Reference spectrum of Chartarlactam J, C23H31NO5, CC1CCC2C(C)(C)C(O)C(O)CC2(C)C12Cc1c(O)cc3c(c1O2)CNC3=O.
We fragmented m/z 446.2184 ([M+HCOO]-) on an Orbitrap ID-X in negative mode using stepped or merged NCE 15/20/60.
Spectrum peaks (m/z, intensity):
148.0403 10 C8H6NO2-
163.0274 21 C8H5NO3-
164.0353 3 C8H6NO3-
176.0350 17 C9H6NO3-
177.0429 69 C9H7NO3-
209.0323 6
400.2105 100 C23H30NO5-
